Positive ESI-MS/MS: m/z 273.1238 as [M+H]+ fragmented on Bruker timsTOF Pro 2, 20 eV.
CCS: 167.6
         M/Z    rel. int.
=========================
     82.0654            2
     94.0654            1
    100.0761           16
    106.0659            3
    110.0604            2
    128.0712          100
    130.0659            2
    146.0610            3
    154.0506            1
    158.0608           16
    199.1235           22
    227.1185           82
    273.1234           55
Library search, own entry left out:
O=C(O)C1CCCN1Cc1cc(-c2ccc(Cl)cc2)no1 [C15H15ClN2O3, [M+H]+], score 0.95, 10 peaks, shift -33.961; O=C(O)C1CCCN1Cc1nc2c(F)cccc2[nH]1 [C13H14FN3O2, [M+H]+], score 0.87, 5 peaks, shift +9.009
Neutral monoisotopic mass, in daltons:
272.1161
Suggest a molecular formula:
C15H16N2O3
RDBE:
9
Which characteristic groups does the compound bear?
carboxylic acid; tertiary amine; benzene ring; pyrrolidine
Identity:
(2R)-1-[(3-phenyl-1,2-oxazol-5-yl)methyl]pyrrolidine-2-carboxylic acid
Structure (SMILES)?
O=C(O)C1CCCN1Cc1cc(-c2ccccc2)no1
